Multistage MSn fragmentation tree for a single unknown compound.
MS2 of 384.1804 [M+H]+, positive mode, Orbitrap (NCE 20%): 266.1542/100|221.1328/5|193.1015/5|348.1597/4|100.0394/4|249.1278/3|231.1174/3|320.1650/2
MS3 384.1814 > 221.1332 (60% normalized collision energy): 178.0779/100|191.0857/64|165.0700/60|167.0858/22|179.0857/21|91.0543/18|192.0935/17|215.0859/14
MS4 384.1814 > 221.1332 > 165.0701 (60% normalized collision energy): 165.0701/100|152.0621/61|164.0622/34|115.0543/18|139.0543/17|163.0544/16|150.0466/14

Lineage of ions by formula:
C22H26NO5+ -(C5H9NO5)-> C17H17+ -(C4H8)-> C13H9+
Best-fit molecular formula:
C22H25NO5
Can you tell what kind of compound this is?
Benzene and substituted derivatives / Biphenyls and derivatives
What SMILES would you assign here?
c1cccc(-c2ccc(CC(CC(C)C(=O)O)NC(=O)CCC(=O)O)cc2)c1
Title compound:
Sacubitrilat
